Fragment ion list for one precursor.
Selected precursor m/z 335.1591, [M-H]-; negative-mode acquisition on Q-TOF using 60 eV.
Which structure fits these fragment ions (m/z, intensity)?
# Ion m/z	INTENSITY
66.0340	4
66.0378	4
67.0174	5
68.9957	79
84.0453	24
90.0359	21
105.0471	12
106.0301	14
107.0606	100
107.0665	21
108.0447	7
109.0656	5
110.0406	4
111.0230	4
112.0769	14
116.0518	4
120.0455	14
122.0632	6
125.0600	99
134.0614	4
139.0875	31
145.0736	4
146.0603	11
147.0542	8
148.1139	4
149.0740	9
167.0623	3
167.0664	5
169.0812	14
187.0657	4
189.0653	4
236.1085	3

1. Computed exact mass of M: 336.1661
2. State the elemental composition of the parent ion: C15H22F3N2O3-
3. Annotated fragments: 125.0600 C7H9O2-, 107.0606 C6H7N2-, 68.9957 CF3-
4. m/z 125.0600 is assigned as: C7H9O2-
5. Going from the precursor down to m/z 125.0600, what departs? C8H13F3N2O
6. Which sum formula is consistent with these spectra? C15H23F3N2O3
7. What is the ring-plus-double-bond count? 4
8. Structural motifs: amide, piperidine, trifluoromethyl
9. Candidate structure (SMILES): CC(=O)NC1CCC(C(F)(F)F)N(C(=O)CC2CCOCC2)C1
